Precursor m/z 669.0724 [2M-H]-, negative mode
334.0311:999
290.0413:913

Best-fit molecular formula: C16H14ClNO3S. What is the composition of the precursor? C32H27Cl2N2O6S2-. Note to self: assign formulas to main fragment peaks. 334.0311 C16H13ClNO3S-; 290.0413 C15H13ClNOS-. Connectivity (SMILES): O=C(O)Cc1cccc(C(=O)N2CCc3sc(Cl)cc3C2)c1. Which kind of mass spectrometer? Bruker timsTOF Pro 2. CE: 20 eV. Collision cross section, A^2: 242.6.
